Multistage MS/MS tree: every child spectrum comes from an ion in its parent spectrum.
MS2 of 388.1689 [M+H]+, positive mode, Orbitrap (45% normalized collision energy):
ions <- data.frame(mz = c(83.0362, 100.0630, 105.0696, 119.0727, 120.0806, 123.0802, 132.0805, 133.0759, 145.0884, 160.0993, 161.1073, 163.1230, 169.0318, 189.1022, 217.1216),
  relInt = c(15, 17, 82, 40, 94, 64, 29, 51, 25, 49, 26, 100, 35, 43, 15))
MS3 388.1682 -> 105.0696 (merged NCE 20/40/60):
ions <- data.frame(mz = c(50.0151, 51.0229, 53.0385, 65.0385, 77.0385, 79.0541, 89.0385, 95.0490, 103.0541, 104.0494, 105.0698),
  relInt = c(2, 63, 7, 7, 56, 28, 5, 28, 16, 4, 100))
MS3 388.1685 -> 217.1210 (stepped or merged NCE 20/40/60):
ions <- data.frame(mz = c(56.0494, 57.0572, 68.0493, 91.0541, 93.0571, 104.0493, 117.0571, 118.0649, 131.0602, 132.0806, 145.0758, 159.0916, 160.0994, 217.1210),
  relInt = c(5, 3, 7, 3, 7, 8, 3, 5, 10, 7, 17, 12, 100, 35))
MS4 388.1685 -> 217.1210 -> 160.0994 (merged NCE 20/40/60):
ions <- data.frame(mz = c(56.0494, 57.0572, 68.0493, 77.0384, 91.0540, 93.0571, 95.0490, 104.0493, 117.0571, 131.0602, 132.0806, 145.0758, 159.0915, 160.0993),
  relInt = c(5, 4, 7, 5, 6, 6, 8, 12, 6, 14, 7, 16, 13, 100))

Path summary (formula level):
C20H26N3O3S+ -(C12H17N3O3S)-> C8H9+
C20H26N3O3S+ -(C8H11O2S)-> C12H15N3O+ -(C2H3NO)-> C10H12N2+
{"formula": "C20H25N3O3S", "smiles": "Cc1ccc(C)c(S(=O)(=O)NCC(=O)N2CCN(c3ccccc3)CC2)c1"}
